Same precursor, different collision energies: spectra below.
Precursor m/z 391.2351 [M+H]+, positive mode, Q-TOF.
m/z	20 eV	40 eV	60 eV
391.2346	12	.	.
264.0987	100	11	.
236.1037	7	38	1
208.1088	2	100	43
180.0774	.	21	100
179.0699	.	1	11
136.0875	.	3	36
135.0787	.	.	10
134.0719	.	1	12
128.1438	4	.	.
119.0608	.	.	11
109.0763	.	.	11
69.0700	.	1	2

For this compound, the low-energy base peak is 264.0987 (C12H14N3O4+) and the high-energy base peak is 180.0774 (C8H10N3O2+).
FRAGMENTS: 264.0987 C12H14N3O4+, 236.1037 C11H14N3O3+, 208.1088 C10H14N3O2+, 180.0774 C8H10N3O2+, 136.0875 C7H10N3+, 134.0719 C7H8N3+, 119.0608 C7H7N2+, 109.0763 C6H9N2+
FORMULA: C20H30N4O4
SMILES: CCOC(=O)N1CCc2nn(CC(=O)NC3CCCCCCC3)c(=O)cc2C1
